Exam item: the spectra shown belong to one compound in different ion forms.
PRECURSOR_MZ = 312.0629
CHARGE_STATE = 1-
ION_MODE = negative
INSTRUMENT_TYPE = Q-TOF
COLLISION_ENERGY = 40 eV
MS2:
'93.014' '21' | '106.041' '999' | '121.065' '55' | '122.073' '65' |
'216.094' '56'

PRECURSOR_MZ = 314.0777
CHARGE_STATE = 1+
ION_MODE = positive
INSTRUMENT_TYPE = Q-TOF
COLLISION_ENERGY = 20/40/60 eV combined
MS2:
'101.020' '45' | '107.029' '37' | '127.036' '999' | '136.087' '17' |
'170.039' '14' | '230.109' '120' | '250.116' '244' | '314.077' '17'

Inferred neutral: 313.0702 from 312.0629 as [M-H]-, 313.0704 from 314.0777 as [M+H]+
Assigned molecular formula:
C13H13F2N3O2S
Assigned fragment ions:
from the [M-H]- precursor, 122.073 C6H8N3-, 106.041 C5H4N3-
Best-matching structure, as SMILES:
c1(C)cc(C)nc(NS(=O)(=O)Cc2ccc(F)cc2F)n1
